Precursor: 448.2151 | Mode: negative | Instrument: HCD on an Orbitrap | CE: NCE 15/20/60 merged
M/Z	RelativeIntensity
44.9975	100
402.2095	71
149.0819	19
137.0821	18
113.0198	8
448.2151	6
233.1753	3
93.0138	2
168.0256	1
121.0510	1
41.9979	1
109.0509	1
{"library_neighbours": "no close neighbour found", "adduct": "[M+HCOO]-", "neutral_mass": "403.2184", "formula": "C21H27F2N5O", "fragments": "402.2095 C21H26F2N5O-", "groups": "amide; benzene ring; piperidine; pyrimidine; aryl fluoride", "smiles": "CCNc1cc(N2CCCC(CCC(=O)NCc3cc(F)cc(F)c3)C2)ncn1"}
